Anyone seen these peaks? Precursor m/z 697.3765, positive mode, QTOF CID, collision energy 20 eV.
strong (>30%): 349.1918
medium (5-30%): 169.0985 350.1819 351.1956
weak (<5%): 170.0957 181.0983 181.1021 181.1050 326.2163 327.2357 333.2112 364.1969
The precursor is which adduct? [2M+H]+
Anyone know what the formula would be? C22H24N2O2
What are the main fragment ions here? 349.1918 C22H25N2O2+; 181.1021 C14H13+; 169.0985 C8H13N2O2+
Which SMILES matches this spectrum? CC(NCC(=O)N(C)Cc1ccco1)c1ccc(-c2ccccc2)cc1
